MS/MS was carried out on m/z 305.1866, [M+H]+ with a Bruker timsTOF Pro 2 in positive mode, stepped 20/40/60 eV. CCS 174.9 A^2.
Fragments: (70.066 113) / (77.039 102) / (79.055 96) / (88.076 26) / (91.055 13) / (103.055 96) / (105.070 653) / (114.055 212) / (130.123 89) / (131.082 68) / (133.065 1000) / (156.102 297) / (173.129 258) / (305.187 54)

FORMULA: C17H24N2O3
SMILES: CC(C)OC1CCN(C(=O)NC2CCOc3ccccc32)C1
